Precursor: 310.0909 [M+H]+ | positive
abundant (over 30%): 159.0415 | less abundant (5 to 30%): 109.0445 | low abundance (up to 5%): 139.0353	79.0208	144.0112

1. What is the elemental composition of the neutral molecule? C13H10F3N5O
2. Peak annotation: 159.0415 C8H6F3+; 109.0445 C7H6F+
3. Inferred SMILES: Cn1nnc2c(=O)n(Cc3ccc(C(F)(F)F)cc3)cnc21
4. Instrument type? Orbitrap ID-X
5. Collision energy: 60% (normalized)
